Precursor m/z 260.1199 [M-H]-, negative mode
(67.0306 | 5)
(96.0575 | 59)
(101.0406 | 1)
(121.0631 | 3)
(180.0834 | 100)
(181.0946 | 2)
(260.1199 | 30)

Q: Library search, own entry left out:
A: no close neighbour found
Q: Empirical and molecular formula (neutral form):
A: C14H16FN3O
Q: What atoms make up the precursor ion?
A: C14H15FN3O-
Q: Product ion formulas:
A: 180.0834 C10H11FNO-; 67.0306 C3H3N2-
Q: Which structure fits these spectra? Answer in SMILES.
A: CCC(C(=O)NCc1ncc[nH]1)c1ccc(F)cc1
Q: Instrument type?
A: Bruker timsTOF Pro 2
Q: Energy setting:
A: stepped 20/40/60 eV
Q: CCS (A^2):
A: 165.6
